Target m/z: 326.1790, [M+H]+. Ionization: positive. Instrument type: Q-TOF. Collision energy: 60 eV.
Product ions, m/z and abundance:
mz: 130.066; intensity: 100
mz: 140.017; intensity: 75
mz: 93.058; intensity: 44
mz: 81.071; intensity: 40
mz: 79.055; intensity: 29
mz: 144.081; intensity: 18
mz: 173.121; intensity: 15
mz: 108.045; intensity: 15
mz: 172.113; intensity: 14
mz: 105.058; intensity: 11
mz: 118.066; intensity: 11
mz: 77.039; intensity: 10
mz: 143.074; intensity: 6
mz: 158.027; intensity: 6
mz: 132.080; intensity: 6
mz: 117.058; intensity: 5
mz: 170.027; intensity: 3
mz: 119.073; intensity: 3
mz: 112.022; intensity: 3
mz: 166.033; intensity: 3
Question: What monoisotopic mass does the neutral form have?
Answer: 325.1712
Question: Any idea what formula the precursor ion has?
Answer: C17H28NO3S+
Question: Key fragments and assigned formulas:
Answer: 140.017 C6H6NOS+; 130.066 C9H8N+; 93.058 C6H7N+
Question: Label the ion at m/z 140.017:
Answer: C6H6NOS+
Question: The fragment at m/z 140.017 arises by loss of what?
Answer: C11H22O2
Question: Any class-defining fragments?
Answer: 77.039 = phenyl
Question: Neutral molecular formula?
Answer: C17H27NO3S
Question: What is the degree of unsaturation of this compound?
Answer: 5
Question: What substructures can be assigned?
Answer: aniline nitrogen, benzene ring
Question: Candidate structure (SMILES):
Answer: CCS(=O)(=O)c1ccc(NC2CCC(OC(C)C)CC2)cc1
Question: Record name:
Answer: 4-(ethanesulfonyl)-N-[4-(propan-2-yloxy)cyclohexyl]aniline
